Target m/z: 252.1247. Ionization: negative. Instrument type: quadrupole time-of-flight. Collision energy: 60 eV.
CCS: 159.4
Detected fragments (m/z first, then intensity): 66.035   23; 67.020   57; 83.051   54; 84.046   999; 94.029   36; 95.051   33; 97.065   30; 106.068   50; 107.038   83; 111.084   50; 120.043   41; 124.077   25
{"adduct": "[M-H]-", "formula": "C13H19NO4", "smiles": "O=C(O)C1CC1C(=O)N(CC1CCOC1)C1CC1"}
